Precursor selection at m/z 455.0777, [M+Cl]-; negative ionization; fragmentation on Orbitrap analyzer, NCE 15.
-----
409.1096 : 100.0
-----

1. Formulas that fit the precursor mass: C14H22ClFN8S2 (+0.4 ppm), C21H19ClF6 (+0.8 ppm), C21H22ClFN2O2S (+2.0 ppm); 117 CHNOPSFCl formulas within 5 ppm
2. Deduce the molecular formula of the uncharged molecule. C21H22ClFN2O2S
